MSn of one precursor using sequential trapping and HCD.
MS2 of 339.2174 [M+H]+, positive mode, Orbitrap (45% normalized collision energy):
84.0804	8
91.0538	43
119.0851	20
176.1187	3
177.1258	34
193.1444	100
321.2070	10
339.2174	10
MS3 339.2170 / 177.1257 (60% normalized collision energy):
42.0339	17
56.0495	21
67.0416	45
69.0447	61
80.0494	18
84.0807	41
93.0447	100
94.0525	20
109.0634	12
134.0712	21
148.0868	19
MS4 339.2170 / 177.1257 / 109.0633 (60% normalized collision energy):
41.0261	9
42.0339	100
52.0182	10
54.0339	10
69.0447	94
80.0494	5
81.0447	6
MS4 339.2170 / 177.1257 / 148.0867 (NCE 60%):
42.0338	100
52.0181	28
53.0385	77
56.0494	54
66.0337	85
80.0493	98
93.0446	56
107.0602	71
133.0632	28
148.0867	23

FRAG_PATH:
C20H27N4O+, minus C10H12NO gives C10H15N3+, minus C5H8 gives C5H7N3+
C20H27N4O+, minus C10H12NO gives C10H15N3+, minus C2H5 gives C8H10N3+
{"formula": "C20H26N4O", "smiles": "CCC(C(=O)NCc1nccc(N2CCCCC2)n1)c1ccccc1"}
